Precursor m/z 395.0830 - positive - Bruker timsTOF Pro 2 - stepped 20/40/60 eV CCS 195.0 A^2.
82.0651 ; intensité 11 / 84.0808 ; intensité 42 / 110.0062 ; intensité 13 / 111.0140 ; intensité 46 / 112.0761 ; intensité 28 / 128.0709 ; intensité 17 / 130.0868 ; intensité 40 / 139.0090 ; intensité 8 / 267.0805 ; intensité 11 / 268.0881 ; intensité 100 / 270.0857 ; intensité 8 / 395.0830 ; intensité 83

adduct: [M+H]+
candidate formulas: C18H19ClN2O4S (+0.8 ppm), C11H19ClN8O2S2 (-0.9 ppm), C19H15ClN6S (-2.6 ppm), C10H20F2N4O6S2 (-8.9 ppm); 213 CHNOPSFCl formulas within 10 ppm
formula: C18H19ClN2O4S
name: 1-(2-{2-[(4-chlorophenoxy)methyl]-1,3-thiazol-4-yl}acetyl)-3-methylpyrrolidine-3-carboxylic acid
smiles: CC1(C(=O)O)CCN(C(=O)Cc2csc(COc3ccc(Cl)cc3)n2)C1
